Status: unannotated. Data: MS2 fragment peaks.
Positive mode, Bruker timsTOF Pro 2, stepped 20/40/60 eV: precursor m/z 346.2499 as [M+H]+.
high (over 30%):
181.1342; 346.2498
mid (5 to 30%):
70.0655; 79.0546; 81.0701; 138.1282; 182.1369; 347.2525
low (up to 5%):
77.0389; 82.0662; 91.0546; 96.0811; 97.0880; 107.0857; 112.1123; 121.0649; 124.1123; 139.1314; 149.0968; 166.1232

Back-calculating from [M+H]+, 346.2499 - 1.0073 yields a neutral mass of 345.2426 Da.
There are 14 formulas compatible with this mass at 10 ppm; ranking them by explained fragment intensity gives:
C20H31N3O2 +2.9 ppm, 75%
C13H28FN9O +7.4 ppm, 75%
C17H32FN3O3 -0.4 ppm, 69%
Result: C20H31N3O2 (+2.9 ppm, RDBE 7). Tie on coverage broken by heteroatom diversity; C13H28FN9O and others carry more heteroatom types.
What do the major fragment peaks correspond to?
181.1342 C10H17N2O+, loss of C10H15NO
138.1282 C9H16N+, loss of C11H16N2O2
124.1123 C8H14N+, loss of C12H18N2O2
121.0649 C8H9O+, loss of C12H23N3O; methoxybenzyl
96.0811 C6H10N+, loss of C14H22N2O2
82.0662 C5H8N+, loss of C15H24N2O2
81.0701 C6H9+, loss of C14H23N3O2
79.0546 C6H7+, loss of C14H25N3O2
70.0655 C4H8N+, loss of C16H24N2O2
Substructure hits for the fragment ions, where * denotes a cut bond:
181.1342 *C(=O)NC1CC2CCCC(C1)N2C
138.1282 *C1CC2CCCC(C1)N2C
121.0649 *Cc1ccc(OC)cc1
96.0811 *C1CCCC(*)N1C
Taken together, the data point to COc1ccc(CCCNC(=O)NC2CC3CCCC(C2)N3C)cc1 (C20H31N3O2).
